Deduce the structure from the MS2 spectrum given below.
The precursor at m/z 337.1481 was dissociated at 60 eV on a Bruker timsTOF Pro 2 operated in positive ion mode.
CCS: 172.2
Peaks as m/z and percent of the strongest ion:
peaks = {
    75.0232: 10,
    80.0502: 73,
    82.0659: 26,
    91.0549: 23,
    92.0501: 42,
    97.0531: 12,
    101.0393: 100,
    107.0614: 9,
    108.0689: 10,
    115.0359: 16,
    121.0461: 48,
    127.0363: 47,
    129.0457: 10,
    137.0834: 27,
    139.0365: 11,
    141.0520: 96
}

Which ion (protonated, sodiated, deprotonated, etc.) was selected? [M+H]+. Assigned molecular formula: C16H18F2N4O2. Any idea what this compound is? 3-(2,3-difluorophenyl)-1-[(3S,4S)-3-methoxy-4-(1H-1,2,3-triazol-4-yl)pyrrolidin-1-yl]propan-1-one. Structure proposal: COC1CN(C(=O)CCc2cccc(F)c2F)CC1c1c[nH]nn1.
